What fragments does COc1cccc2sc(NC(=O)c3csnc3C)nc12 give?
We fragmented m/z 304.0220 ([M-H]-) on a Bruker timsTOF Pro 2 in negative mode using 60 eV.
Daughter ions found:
Strong [over 30%]: 81.976 [C3NS-], 162.998 [C7H3N2OS-], 164.005 [C7H4N2OS-], 190.992 [C8H3N2O2S-], 204.967 | Medium [5 to 30%]: 98.008 [C4H4NS-], 107.991 [C5H2NS-], 108.975 [C5HOS-], 135.002 [C6H3N2S-], 135.986, 138.002, 172.994, 176.971, 188.004 [C9H4N2OS-], 214.008 | Weak [up to 5%]: 144.998, 150.997, 198.997, 213.012, 256.018
Collision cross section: 168.1
